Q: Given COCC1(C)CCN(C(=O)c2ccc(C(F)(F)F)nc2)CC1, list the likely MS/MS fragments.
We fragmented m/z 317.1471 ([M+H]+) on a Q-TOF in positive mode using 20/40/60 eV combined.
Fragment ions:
m/z | Abundance (%)
67.055 | 5
93.071 | 3
95.086 | 25
96.025 | 12
126.016 | 14
146.022 | 100
174.017 | 97
191.043 | 3
203.044 | 5
256.095 | 2
285.121 | 29
317.148 | 77
Ion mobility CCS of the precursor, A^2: 174.2
